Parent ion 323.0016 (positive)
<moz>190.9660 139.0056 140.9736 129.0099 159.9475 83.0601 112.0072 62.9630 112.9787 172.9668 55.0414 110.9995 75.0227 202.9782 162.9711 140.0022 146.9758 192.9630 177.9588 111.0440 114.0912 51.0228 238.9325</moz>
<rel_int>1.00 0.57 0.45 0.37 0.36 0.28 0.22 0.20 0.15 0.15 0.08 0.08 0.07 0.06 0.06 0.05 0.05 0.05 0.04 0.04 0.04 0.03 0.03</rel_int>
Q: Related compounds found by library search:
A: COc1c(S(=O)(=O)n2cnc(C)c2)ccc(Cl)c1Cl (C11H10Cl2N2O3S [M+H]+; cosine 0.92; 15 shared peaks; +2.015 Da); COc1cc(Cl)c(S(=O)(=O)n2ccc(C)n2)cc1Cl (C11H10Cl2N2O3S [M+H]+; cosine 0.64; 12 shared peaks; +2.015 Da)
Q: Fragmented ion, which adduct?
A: [M+H]+
Q: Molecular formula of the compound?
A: C11H12Cl2N2O3S
Q: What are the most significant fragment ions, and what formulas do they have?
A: 238.9325 C7H5Cl2O3S+, 162.9711 C6H5Cl2O+, 159.9475 C6H2Cl2O+, 146.9758 C6H5Cl2+, 110.9995 C6H4Cl+, 83.0601 C4H7N2+, 55.0414 C3H5N+, 51.0228 C4H3+
Q: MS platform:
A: Orbitrap ID-X
Q: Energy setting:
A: NCE 60
